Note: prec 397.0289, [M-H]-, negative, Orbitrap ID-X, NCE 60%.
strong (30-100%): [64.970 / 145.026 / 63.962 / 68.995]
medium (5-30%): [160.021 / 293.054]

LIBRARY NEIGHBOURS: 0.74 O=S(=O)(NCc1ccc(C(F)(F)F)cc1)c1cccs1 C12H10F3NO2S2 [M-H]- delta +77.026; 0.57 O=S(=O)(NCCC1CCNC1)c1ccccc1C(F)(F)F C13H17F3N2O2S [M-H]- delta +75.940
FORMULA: C17H13F3N2O2S2
PRECURSOR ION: C17H12F3N2O2S2-
SMILES: O=S(=O)(NCc1ccnc(-c2ccsc2)c1)c1ccccc1C(F)(F)F
